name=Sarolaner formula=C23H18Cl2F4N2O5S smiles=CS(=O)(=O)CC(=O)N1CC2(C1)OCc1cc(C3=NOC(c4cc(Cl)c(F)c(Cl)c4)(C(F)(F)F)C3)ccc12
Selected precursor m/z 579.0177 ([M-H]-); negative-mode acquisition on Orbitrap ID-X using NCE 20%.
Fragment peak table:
148.0069:61 270.0064:14 509.0137:10 579.0162:100
